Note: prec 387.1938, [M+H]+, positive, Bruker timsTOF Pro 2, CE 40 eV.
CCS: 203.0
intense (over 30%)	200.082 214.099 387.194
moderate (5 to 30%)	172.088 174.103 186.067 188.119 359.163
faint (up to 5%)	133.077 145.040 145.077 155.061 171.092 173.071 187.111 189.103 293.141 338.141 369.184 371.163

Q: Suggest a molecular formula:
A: C22H22N6O
Q: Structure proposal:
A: CCc1c(C(=O)Nc2cccc(-c3nccn3CC)c2)cnn1-c1ccccn1
